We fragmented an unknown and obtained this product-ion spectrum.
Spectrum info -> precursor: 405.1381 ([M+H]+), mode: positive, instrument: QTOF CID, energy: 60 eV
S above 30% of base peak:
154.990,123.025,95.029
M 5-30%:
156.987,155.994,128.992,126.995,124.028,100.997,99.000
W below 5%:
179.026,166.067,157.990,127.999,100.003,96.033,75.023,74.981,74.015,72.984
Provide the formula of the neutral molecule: C21H22ClFN2O3. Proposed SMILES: CC(C)Oc1ccc(Cl)cc1C(=O)N1CCN(C(=O)c2cccc(F)c2)CC1.
